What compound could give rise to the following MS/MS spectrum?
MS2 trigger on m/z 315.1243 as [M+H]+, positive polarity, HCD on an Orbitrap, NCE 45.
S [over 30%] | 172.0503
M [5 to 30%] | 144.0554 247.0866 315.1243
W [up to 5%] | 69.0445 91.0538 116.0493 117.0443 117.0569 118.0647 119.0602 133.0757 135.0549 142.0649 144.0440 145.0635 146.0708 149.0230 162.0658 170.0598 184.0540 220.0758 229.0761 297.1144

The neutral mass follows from [M+H]+ as 315.1243 - 1.0073 = 314.1170 Da.
26 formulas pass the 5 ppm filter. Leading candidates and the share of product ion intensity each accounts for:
C11H16ClFN8 -0.1 ppm, 95%
C19H14N4O +0.8 ppm, 98%
C9H12F2N10O +2.1 ppm, 98%
C16H15FN4O2 -2.8 ppm, 89%
Result: C19H14N4O (+0.8 ppm, RDBE 15). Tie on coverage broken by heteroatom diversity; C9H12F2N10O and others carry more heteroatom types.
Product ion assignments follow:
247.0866 C16H11N2O+, loss of C3H4N2
229.0761 C16H9N2+, loss of C3H6N2O
172.0503 C9H6N3O+, loss of C10H9N
144.0554 C8H6N3+, loss of C11H9NO
142.0649 C10H8N+, loss of C9H7N3O
Proposed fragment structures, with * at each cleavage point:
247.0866 *c1ccc(C(=O)Nc2ccc3ccccc3c2)cn1
172.0503 *C(=O)c1ccc(-n2cccn2)nc1
144.0554 *c1ccc(-n2cccn2)nc1
142.0649 *Nc1ccc2ccccc2c1
Record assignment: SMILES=O=C(Nc1ccc2ccccc2c1)c1ccc(-n2cccn2)nc1; formula=C19H14N4O
